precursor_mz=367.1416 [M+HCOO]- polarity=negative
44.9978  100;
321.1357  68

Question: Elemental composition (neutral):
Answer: C18H18N4O2
Question: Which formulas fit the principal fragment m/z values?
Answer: 321.1357 C18H17N4O2-
Question: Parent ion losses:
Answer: CH2O2 (formic acid from the adduct) to 321.1357
Question: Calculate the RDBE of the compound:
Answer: 12
Question: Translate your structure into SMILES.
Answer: c1c(-c2cc(CNC(=O)c3cccc(OC)c3)ccn2)cnn1C
Question: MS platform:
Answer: Orbitrap ID-X
Question: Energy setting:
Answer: NCE 20%
